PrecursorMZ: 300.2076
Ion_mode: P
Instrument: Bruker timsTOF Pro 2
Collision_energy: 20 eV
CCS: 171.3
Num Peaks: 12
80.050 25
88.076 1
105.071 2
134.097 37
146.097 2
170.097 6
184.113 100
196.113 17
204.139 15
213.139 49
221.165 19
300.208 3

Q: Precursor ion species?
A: [M+H]+
Q: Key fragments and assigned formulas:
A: 213.139 C14H17N2+, 184.113 C13H14N+, 134.097 C9H12N+
Q: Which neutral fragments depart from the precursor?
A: C4H9NO (morpholine) to 213.139
Q: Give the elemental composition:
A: C18H25N3O
Q: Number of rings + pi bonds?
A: 8
Q: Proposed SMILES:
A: Cc1ccc(C(CNCc2cc[nH]c2)N2CCOCC2)cc1
